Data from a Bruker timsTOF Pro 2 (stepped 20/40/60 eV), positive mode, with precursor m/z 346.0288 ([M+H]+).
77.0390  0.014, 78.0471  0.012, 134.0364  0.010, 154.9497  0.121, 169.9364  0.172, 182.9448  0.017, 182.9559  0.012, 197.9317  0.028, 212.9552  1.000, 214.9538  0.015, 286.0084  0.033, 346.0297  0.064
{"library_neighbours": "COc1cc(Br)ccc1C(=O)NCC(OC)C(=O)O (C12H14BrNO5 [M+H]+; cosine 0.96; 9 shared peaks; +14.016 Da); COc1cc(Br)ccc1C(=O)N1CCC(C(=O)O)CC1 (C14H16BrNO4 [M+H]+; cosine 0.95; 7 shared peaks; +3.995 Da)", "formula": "C13H16BrNO5", "groups": "ester, amide, alcohol, methoxy, benzene ring, aryl bromide", "smiles": "COC(=O)C(C)(O)CNC(=O)c1ccc(Br)cc1OC"}
